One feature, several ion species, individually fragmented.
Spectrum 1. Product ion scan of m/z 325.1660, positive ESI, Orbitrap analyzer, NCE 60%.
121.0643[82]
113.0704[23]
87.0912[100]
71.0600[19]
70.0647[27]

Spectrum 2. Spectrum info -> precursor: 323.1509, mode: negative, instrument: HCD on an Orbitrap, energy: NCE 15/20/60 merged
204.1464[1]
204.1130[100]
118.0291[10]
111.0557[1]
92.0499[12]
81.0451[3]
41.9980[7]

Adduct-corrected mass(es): 324.1587 from 325.1660 as [M+H]+; 324.1582 from 323.1509 as [M-H]-.
{"formula": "C18H20N4O2", "fragments": "from the [M+H]+ precursor, 113.0704 C5H9N2O+, 87.0912 C4H11N2+, 71.0600 C3H7N2+, 70.0647 C4H8N+", "smiles": "O=C(Nc1ccccc1)N1CCN(C(=O)Nc2ccccc2)CC1", "name": "1,4-Piperazinedicarboxanilide"}
